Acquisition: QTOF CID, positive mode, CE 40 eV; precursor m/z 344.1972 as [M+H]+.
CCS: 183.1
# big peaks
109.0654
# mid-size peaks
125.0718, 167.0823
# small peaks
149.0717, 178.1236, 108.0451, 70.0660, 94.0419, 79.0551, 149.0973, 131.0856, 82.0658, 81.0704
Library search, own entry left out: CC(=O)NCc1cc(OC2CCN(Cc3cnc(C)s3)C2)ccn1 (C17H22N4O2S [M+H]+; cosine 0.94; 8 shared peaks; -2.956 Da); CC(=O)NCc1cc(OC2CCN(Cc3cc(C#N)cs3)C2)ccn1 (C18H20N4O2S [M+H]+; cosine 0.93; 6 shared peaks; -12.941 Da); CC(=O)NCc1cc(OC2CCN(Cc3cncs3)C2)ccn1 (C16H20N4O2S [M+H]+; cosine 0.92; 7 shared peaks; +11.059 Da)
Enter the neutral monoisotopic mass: 343.1896
Neutral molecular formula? C19H25N3O3
Ion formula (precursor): C19H26N3O3+
Marker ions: 70.0660 = pyrrolinium (proline/pyrrolidine immonium)
Resolved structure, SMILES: CCc1ccc(CN2CCC(Oc3ccnc(CNC(C)=O)c3)C2)o1
